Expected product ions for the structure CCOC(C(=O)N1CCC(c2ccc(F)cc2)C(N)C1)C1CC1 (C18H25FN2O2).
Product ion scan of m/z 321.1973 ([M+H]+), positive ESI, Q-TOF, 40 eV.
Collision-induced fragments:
70.0653=4 | 81.0336=5 | 99.0811=5 | 109.0453=100 | 110.0608=10 | 135.0611=7 | 147.0605=5 | 149.0767=18 | 161.0762=4 | 164.0877=12 | 176.0876=8 | 178.0661=7 | 178.1035=25 | 193.1141=5 | 275.1559=6
CCS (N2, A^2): 178.3
